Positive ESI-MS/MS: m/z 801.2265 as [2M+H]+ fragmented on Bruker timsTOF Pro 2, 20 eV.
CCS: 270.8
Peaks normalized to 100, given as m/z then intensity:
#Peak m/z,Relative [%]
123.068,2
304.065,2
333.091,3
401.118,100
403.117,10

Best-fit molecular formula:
C20H20N2O5S
Translate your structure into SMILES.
COc1ccccc1NS(=O)(=O)c1cc(C(=O)NCc2ccco2)ccc1C
Compound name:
N-[(furan-2-yl)methyl]-3-[(2-methoxyphenyl)sulfamoyl]-4-methylbenzamide
